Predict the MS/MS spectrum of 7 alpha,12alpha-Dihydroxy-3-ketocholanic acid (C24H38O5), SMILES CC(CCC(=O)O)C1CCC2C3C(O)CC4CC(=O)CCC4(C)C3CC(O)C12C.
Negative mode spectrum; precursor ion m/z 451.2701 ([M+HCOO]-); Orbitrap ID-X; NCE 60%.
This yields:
strong (>30%): 405.2628 361.2726 289.2161
medium (5-30%): 359.2574 343.2628 341.2472 325.2528 291.2325 287.2002 69.0342
